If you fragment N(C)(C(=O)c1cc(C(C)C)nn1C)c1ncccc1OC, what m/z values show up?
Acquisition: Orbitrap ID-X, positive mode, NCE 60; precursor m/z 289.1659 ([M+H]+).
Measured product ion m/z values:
m/z | 51.0230 | 78.0338 | 81.0447 | 82.0287 | 96.0444 | 108.0444 | 108.0682 | 109.0396 | 109.0760 | 122.0713 | 123.0553 | 123.0917 | 134.0713 | 137.0710 | 149.0948 | 150.0424 | 151.0866 | 154.0738 | 164.1183 | 169.0973
I | 7 | 99 | 24 | 6 | 55 | 14 | 11 | 20 | 8 | 9 | 12 | 15 | 14 | 7 | 8 | 25 | 100 | 9 | 23 | 7
label | - | C5H4N+ | C4H5N2+ | - | C5H6NO+ | C6H6NO+ | C6H8N2+ | C5H5N2O+ | C6H9N2+ | C6H8N3+ | C6H7N2O+ | C7H11N2+ | C7H8N3+ | C7H9N2O+ | C8H11N3+ | C7H6N2O2+ | C8H11N2O+ | - | C9H14N3+ | -
